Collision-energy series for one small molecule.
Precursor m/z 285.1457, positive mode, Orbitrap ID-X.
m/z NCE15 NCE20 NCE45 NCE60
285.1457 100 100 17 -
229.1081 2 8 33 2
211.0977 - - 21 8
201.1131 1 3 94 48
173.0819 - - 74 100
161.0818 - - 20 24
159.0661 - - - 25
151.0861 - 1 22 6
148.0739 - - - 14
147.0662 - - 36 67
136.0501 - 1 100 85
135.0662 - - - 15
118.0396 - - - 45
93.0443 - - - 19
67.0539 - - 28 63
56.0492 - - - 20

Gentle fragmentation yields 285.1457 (C14H17N6O+) as the main ion, while stronger fragmentation makes 173.0819 (C9H9N4+) the main ion.
Q: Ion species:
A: [M+H]+
Q: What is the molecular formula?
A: C14H16N6O
Q: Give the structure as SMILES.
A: Cc1noc(C2CCCN(c3ncnc4[nH]ccc34)C2)n1
